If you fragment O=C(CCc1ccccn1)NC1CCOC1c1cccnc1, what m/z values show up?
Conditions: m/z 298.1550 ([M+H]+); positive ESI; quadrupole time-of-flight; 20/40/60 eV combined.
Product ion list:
	78.034,14
	92.050,2
	106.066,67
	134.060,100
	298.155,17
CCS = 165.1
